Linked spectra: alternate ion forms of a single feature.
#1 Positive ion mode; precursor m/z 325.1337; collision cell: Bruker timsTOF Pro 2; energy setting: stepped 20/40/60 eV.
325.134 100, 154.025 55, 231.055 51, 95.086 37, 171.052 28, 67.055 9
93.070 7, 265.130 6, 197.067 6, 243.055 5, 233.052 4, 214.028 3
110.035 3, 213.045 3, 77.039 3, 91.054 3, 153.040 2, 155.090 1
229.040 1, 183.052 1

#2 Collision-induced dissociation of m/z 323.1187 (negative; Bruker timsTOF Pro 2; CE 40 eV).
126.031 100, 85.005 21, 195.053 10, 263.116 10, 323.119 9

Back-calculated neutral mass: 324.1264 from 325.1337 as [M+H]+, 324.1260 from 323.1187 as [M-H]-.
- What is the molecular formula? C14H20N4O3S
- What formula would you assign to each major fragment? from the [M+H]+ precursor, 231.055 C7H11N4O3S+; 171.052 C5H7N4O3+; 154.025 C5H4N3O3+; 95.086 C7H11+; 67.055 C5H7+
- Best-matching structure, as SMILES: Cc1[nH]nc(C(=O)N2CCSC3(CCCCC3)C2)c1[N+](=O)[O-]
- Exam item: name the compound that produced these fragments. 4-(5-methyl-4-nitro-1H-pyrazole-3-carbonyl)-1-thia-4-azaspiro[5.5]undecane
